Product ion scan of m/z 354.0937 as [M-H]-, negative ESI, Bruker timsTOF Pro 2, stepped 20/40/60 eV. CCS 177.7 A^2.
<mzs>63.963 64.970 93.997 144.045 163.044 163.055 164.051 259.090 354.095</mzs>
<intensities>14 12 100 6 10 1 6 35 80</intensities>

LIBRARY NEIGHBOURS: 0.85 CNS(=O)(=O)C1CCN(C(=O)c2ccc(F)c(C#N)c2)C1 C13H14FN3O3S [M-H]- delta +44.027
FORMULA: C15H18FN3O4S
FRAGMENTS: 93.997 CH4NO2S-; 64.970 HO2S-; 63.963 O2S-
SMILES: CNS(=O)(=O)C1CCN(C(=O)c2cc3c(cc2F)NC(=O)CC3)C1
